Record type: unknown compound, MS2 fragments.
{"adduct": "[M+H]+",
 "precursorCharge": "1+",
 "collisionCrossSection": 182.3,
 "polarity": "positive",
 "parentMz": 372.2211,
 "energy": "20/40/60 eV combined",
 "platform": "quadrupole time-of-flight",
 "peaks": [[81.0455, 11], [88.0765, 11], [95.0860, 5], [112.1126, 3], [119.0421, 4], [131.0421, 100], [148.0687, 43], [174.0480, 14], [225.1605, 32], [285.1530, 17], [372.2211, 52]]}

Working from [M+H]+: M = 372.2211 - 1.0073 = 371.2138 Da.
Mass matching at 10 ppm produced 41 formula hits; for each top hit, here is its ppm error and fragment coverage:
C18H31FN3O2P +0.1 ppm, 100%
C17H27F2N5O2 +1.5 ppm, 100%
C15H29N7O2S +9.4 ppm, 94%
Result: C17H27F2N5O2 (+1.5 ppm, RDBE 6). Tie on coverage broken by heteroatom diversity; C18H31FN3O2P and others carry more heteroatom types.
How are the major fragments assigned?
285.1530 C13H19F2N4O+, loss of morpholine (C4H9NO)
225.1605 C12H21N2O2+, loss of C5H7F2N3
174.0480 C6H6F2N3O+, loss of C11H22N2O
148.0687 C5H8F2N3+, loss of C12H20N2O2
131.0421 C5H5F2N2+, loss of C12H23N3O2
We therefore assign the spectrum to O=C(NCc1nccn1C(F)F)NCC1(N2CCOCC2)CCCCC1, a compound of formula C17H27F2N5O2.
